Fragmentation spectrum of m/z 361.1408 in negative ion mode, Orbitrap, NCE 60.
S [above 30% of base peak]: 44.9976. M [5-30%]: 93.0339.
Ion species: [M+HCOO]-
Molecule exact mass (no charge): 316.1423
Deduce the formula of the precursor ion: C18H21N2O6-
Main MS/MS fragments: 93.0339 C6H5O-
Peak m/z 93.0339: C6H5O-
Going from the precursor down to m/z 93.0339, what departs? C12H16N2O5
State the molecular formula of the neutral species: C17H20N2O4
Total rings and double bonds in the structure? 9
What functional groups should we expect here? methoxy; urea; benzene ring
Please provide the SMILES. N(C(=O)NCCOc1ccccc1)c1ccc(OC)cc1OC
